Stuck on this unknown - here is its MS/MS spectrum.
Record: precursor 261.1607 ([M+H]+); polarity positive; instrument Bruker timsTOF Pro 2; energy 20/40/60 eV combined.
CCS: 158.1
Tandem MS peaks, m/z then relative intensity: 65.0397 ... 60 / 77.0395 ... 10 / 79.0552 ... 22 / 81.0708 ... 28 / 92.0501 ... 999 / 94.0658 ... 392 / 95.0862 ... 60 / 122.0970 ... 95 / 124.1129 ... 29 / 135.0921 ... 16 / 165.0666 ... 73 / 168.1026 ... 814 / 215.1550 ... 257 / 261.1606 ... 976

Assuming [M+H]+, what neutral mass results? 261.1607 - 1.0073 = 260.1534 Da.
My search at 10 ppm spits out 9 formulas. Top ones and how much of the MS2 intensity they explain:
C12H21FN2O3 -0.8 ppm, 51%
C8H20N8S +1.0 ppm, 58%
C15H20N2O2 +3.6 ppm, 96%
C12H24N2O2S -9.3 ppm, 49%
C8H17FN8O +9.6 ppm, 58%
Alternative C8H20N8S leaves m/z 215.1550 unexplained; C15H20N2O2 annotates it as C14H19N2+.
C15H20N2O2 explains the most fragment signal, so it is taken as the formula (+3.6 ppm, 7 rings plus double bonds).
Consistent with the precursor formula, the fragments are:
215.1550 C14H19N2+, loss of formic acid (or H2O + CO) (CH2O2)
168.1026 C9H14NO2+, loss of C6H7N
165.0666 C8H9N2O2+, loss of C7H12
122.0970 C8H12N+, loss of C7H9NO2
94.0658 C6H8N+, loss of C9H13NO2
92.0501 C6H6N+, loss of C9H15NO2
65.0397 C5H5+, loss of C10H16N2O2
Substructure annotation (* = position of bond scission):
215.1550 *C1CC2CCCCC2N1Cc1cccnc1
168.1026 *N1C(C(=O)O)CC2CCCCC21
165.0666 *C(C(=O)O)N(*)Cc1cccnc1
122.0970 *C1CC2CCCCC2N1*
Conclusion: 1-[(pyridin-3-yl)methyl]-octahydro-1H-indole-2-carboxylic acid, C15H20N2O2, O=C(O)C1CC2CCCCC2N1Cc1cccnc1.
